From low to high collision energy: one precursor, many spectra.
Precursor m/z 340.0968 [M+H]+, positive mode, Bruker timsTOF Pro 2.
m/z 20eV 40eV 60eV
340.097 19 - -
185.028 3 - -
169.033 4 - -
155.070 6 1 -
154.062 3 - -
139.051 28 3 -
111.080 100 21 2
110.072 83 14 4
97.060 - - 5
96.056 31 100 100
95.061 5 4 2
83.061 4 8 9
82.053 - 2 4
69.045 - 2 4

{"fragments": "139.051 C6H7N2O2+; 110.072 C5H8N3+; 96.056 C4H6N3+", "formula": "C14H17N3O5S", "smiles": "COc1ccc(C)cc1S(=O)(=O)NC(C(=O)O)c1ccnn1C"}
